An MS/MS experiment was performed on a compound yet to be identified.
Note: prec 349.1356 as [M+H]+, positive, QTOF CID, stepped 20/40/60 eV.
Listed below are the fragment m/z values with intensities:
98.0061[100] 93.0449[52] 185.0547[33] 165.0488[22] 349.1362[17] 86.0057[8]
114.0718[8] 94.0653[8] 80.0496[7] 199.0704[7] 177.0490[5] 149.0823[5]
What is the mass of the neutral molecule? 348.1281
What's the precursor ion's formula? C14H18FN8S+
Top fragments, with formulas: 185.0547 C8H10FN2S+, 165.0488 C8H9N2S+, 98.0061 C4H4NS+
Fragment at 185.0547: C8H10FN2S+
Which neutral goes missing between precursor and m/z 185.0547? C6H8N6
Which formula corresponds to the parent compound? C14H17FN8S
Double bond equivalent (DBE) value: 10
Moieties: tertiary amine; pyrrolidine; thiazole
Can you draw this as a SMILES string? CN(CC1CC(F)CN1Cc1nccs1)c1ccc2nnnn2n1
